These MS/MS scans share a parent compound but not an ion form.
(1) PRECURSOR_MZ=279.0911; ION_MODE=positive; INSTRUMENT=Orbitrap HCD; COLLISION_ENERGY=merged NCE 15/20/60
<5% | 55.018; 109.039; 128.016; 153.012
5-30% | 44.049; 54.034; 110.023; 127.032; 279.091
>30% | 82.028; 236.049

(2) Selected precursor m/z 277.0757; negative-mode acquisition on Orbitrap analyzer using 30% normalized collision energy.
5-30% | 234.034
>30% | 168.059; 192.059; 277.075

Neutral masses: 278.0838 from 279.0911 as [M+H]+; 278.0830 from 277.0757 as [M-H]-.
{"formula": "C12H14N4O2S", "fragments": "from the [M-H]- precursor, 234.034 C10H8N3O2S-; 192.059 C9H10N3S-; 168.059 C7H10N3S-", "smiles": "Cc1cc(C(=O)Nc2nc3c(s2)CN(C)CC3)on1"}
